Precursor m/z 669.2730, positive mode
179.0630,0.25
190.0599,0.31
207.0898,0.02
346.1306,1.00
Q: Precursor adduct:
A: [2M+Na]+
Q: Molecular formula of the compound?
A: C14H21N5O2S
Q: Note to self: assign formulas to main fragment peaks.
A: 346.1306 C14H21N5NaO2S+
Q: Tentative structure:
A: CCc1cnc(CCNC(=O)Nc2cnn(CCOC)c2)s1
Q: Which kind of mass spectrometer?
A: Bruker timsTOF Pro 2
Q: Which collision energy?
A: 40 eV
Q: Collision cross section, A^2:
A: 246.5
